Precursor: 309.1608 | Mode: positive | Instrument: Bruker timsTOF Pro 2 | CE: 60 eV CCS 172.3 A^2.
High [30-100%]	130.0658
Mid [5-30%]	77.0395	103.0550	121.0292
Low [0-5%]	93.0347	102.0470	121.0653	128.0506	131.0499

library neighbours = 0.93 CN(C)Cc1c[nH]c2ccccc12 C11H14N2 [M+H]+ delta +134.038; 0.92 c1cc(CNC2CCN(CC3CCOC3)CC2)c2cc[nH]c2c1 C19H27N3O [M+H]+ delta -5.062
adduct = [M+H]+
formula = C19H20N2O2
name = 2-ethoxy-N-[(1H-indol-4-yl)methyl]-N-methylbenzamide
smiles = O(CC)c1ccccc1C(=O)N(C)Cc1cccc2[nH]ccc12
